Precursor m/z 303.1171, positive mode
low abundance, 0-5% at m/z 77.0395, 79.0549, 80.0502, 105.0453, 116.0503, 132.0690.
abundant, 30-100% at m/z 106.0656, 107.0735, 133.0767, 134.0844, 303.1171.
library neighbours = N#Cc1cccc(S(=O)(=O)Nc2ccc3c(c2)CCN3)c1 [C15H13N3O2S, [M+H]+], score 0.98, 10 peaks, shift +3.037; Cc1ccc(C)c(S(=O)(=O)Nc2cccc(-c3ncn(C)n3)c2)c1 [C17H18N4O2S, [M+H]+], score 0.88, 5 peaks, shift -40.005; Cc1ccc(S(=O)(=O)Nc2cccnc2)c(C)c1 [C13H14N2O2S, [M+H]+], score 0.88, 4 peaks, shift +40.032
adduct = [M+H]+
formula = C16H18N2O2S
groups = aniline nitrogen; sulfonamide; benzene ring
smiles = Cc1ccc(C)c(S(=O)(=O)Nc2ccc3c(c2)CCN3)c1
instrument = Bruker timsTOF Pro 2
collision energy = 20/40/60 eV combined
